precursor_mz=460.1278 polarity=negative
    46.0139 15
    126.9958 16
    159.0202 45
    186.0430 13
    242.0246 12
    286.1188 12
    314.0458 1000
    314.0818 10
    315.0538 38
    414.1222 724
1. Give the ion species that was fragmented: [M+HCOO]-
2. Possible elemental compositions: C21H22ClN3O4 (-0.7 ppm), C14H22ClN9O2S (-2.3 ppm), C22H23ClFN3S (+2.6 ppm), C15H26FNO9S (-3.9 ppm); 84 CHNOPSFCl formulas within 5 ppm
3. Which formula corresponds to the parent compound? C21H22ClN3O4
4. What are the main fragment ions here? 414.1222 C21H21ClN3O4-; 315.0538 C16H12ClN2O3-; 159.0202 C8H3N2O2-
5. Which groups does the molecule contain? amide; tertiary amine; benzene ring; morpholine; aryl chloride
6. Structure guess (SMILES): CC(Oc1ccccc1Cl)C(=O)Nc1ccc2onc(CN3CCOCC3)c2c1
7. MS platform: Orbitrap ID-X
8. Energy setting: NCE 20
